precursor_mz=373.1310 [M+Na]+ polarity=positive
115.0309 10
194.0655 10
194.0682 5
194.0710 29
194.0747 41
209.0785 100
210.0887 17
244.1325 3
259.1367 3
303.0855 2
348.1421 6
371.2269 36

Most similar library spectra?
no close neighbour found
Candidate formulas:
C11H25F2N2O6P (-0.1 ppm), C16H22N4O3S (+1.5 ppm), C13H21ClF2N6O (-4.5 ppm), C15H26O7S (+5.3 ppm); 71 CHNOPSFCl formulas within 10 ppm
Elemental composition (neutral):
C16H22N4O3S
Annotate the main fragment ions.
209.0785 C10H10N4Na+; 194.0682 C10H9N3Na+
Which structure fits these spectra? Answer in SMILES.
CCn1cnnc1-c1ccccc1NS(=O)(=O)CC1CCCCO1
Which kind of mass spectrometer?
Bruker timsTOF Pro 2
Which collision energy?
40 eV
CCS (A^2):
183.8
